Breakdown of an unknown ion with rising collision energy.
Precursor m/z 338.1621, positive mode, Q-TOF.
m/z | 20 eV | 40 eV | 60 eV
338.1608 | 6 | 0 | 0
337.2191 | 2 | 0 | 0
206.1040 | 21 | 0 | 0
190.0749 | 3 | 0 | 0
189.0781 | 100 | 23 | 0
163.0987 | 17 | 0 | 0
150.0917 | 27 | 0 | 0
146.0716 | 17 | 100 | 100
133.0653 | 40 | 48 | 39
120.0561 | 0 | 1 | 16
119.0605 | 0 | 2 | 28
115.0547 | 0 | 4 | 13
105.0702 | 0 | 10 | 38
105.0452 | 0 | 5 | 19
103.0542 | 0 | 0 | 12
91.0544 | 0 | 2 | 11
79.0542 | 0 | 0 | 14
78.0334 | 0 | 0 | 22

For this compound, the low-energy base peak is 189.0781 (C9H9N4O+) and the high-energy base peak is 146.0716 (C8H8N3+).
Adduct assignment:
[M+H]+
Major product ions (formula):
206.1040 C9H12N5O+, 189.0781 C9H9N4O+, 163.0987 C8H11N4+, 150.0917 C9H12NO+, 146.0716 C8H8N3+, 133.0653 C9H9O+, 120.0561 C6H6N3+, 119.0605 C7H7N2+
What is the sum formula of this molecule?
C18H19N5O2
Connectivity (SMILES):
N#Cc1cccnc1NCCNC(=O)NC1c2ccccc2CC1O
